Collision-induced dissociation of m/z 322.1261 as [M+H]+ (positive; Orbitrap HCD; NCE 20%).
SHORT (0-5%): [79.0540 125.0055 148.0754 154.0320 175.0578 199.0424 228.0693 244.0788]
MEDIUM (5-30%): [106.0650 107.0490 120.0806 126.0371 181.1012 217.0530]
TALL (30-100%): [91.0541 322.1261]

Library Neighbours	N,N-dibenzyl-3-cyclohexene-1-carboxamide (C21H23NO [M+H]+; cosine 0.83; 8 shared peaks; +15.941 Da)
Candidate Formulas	C14H18F3NO4 (+0.1 ppm), C20H19NOS (+0.3 ppm), C15H14F3N5 (-4.1 ppm), C10H20N5O5P (-4.3 ppm), C11H20ClN5O4 (-4.9 ppm); 24 CHNOPSFCl formulas within 5 ppm
Formula	C20H19NOS
Fragments	181.1012 C14H13+; 106.0650 C7H8N+; 91.0541 C7H7+
Diagnostic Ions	91.0541 = benzyl/tropylium
Smiles	O=C(Cc1cccs1)N(Cc1ccccc1)Cc1ccccc1
